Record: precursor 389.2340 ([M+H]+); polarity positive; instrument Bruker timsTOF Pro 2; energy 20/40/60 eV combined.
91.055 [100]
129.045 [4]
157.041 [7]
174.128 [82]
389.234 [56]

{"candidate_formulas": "C24H28N4O (+1.1 ppm), C17H25FN10 (+5.0 ppm), C18H33ClN4O3 (+6.7 ppm), C13H34ClFN8S (-8.4 ppm), C16H29FN6O4 (+8.5 ppm); 54 CHNOPSFCl formulas within 10 ppm", "formula": "C24H28N4O", "diagnostic_ions": "91.055 = benzyl/tropylium", "rdbe": "13", "smiles": "CCCN(C(=O)c1cccc2nccnc12)C1CCN(Cc2ccccc2)CC1"}
